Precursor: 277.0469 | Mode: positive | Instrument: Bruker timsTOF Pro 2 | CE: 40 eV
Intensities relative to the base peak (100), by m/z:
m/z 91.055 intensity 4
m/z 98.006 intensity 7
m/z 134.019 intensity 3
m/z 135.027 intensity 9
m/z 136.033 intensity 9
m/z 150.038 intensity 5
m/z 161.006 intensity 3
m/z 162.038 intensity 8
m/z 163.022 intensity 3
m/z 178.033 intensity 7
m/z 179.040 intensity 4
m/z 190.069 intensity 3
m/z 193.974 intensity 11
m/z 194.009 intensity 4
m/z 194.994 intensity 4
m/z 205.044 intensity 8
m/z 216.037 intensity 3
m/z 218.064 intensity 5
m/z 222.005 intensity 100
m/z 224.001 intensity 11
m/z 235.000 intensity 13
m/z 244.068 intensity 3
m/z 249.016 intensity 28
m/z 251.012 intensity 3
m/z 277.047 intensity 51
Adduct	[M+H]+
Neutral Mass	276.0391
Neutral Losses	C2H4 (ethylene) to 249.016
Formula	C13H12N2OS2
Smiles	C=C1Cn2c(nc3sc4c(c3c2=O)CCCC4)S1
